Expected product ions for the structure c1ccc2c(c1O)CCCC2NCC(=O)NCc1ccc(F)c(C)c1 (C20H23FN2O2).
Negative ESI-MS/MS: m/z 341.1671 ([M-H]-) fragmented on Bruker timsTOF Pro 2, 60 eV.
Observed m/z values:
106.0423 = 7 (C7H6O-), 107.0494 = 13 (C7H7O-), 109.0457 = 100 (C7H6F-), 119.0510 = 35, 132.0453 = 4 (C8H6NO-), 134.0427 = 4 (C8H5FN-), 143.0504 = 48 (C10H7O-), 144.0451 = 7 (C9H6NO-), 145.0647 = 39 (C10H9O-), 147.0829 = 7, 158.0604 = 4 (C10H8NO-), 160.0748 = 23 (C10H10NO-), 160.0781 = 20, 195.0939 = 10 (C10H12FN2O-)
